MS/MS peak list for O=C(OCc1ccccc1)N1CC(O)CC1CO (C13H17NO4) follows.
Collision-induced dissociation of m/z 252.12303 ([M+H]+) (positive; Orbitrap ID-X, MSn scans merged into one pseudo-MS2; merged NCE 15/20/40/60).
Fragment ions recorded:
(41.03858, 0.05) C3H5+
(51.02289, 0.04) C4H3+
(63.02283, 0.04) C5H3+
(65.03847, 0.37) C5H5+
(91.05405, 1.00) C7H7+
(100.07549, 0.15) C5H10NO+
(116.07040, 0.03) C5H10NO2+
(208.13332, 0.38) C12H18NO2+
